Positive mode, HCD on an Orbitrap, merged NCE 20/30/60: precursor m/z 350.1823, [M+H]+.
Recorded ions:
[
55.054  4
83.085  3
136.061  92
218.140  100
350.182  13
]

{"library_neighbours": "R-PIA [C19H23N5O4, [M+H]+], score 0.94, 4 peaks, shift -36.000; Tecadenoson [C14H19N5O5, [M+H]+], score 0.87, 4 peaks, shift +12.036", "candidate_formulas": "C16H23N5O4 (+0.1 ppm), C13H27ClF3N3O2 (+1.8 ppm), C10H24N9O3P (+3.0 ppm), C13H24FN5O5 (-3.2 ppm), C9H20F5N9 (-3.3 ppm); 18 CHNOPSFCl formulas within 5 ppm", "formula": "C16H23N5O4", "fragments": "218.140 C11H16N5+; 136.061 C5H6N5+; 83.085 C6H11+; 55.054 C4H7+", "neutral_losses": "C5H8O4 (an anhydropentose) to 218.140", "rdbe": "8", "class": "Purine nucleosides", "smiles": "OCC1OC(n2cnc3c(NC4CCCCC4)ncnc32)C(O)C1O", "name": "N6-Cyclohexyladenosine"}
